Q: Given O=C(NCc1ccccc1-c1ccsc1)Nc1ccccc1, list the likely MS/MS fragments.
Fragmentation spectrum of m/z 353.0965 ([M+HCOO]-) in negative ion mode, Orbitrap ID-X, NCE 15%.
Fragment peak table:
44.9976 : 1.00, 92.0499 : 0.11 "C6H6N-"
214.0322 : 0.24 "C12H8NOS-", 307.0901 : 0.23 "C18H15N2OS-"
